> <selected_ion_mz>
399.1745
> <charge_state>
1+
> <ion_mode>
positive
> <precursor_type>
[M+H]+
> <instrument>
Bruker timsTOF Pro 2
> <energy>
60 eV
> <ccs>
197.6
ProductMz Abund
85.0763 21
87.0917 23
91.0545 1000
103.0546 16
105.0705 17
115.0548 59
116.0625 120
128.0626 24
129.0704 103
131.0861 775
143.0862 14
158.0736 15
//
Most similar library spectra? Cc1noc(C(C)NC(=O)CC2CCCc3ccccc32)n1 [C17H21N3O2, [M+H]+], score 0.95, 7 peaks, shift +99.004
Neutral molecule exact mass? 398.1664
Q: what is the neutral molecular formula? C22H26N2O3S
Annotate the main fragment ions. 131.0861 C10H11+, 129.0704 C10H9+, 116.0625 C9H8+, 115.0548 C9H7+, 91.0545 C7H7+
Inferred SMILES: O=C(Cc1ccc2c(c1)CCC2)N1CCN(S(=O)(=O)Cc2ccccc2)CC1
